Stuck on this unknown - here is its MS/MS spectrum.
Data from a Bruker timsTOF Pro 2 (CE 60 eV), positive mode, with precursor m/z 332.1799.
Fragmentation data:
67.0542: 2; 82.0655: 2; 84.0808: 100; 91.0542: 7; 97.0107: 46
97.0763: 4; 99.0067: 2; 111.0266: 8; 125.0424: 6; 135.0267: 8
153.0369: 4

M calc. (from [M+H]+): 332.1799 - 1.0073 = 331.1726 Da
Mass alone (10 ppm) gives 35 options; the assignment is C18H25N3OS, error +2.4 ppm, RDBE 8.
Given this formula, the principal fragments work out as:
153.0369 C8H9OS+, loss of C10H17N3
135.0267 C8H7S+, loss of C10H19N3O
125.0424 C7H9S+, loss of C11H17N3O
111.0266 C6H7S+, loss of C12H19N3O
97.0763 C5H9N2+, loss of C13H17NOS
97.0107 C5H5S+, loss of C13H21N3O
84.0808 C5H10N+, loss of C13H16N2OS; tetrahydropyridinium (piperidine type)
Suggested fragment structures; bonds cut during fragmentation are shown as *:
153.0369 *C(=O)CCCc1cccs1
125.0424 *CCCc1cccs1
111.0266 *CCc1cccs1
97.0763 *n1nc(C)cc1C
Formula C18H25N3OS - structure Cc1cc(C)n(C2CCCN(C(=O)CCCc3cccs3)C2)n1.
